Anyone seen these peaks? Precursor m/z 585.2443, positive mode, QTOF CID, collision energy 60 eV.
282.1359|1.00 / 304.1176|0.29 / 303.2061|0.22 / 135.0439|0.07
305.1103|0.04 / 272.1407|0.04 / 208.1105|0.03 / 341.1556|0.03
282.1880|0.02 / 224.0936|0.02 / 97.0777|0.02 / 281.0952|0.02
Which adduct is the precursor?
[2M+Na]+
Neutral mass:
281.1277
Neutral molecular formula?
C15H15N5O
Fragment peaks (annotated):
304.1176 C15H15N5NaO+
Which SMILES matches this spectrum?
OC1CCN(c2cc(-c3ccccc3)nc3ncnn23)C1
